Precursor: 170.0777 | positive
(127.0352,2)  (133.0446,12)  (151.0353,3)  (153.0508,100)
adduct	[M+H]+
formula	C9H9F2N
precursor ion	C9H10F2N+
fragments	153.0508 C9H7F2+; 133.0446 C9H6F+
neutral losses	H3N (ammonia) to 153.0508
groups	primary amine, benzene ring, aryl fluoride
smiles	NC1CC1c1ccc(F)c(F)c1
instrument	Orbitrap ID-X
collision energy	NCE 20%
